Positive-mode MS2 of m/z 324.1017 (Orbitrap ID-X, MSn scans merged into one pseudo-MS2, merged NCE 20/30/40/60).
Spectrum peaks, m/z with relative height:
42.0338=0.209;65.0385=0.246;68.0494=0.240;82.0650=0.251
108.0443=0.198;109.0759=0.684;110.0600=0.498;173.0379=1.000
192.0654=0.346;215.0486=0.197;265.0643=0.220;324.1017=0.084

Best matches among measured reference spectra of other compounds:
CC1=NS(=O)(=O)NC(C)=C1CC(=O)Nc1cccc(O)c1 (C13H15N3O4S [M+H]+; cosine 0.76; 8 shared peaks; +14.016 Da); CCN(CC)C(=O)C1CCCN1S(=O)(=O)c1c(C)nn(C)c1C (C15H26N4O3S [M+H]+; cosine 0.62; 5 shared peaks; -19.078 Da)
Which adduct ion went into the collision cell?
[M+H]+
So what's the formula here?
C14H17N3O4S
Top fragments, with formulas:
265.0643 C12H13N2O3S+, 173.0379 C6H9N2O2S+, 110.0600 C6H8NO+, 109.0759 C6H9N2+, 82.0650 C5H8N+, 68.0494 C4H6N+, 65.0385 C5H5+, 42.0338 C2H4N+
SMILES:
c1(O)ccc(NC(=O)CCC2=C(C)NS(=O)(=O)N=C2C)cc1
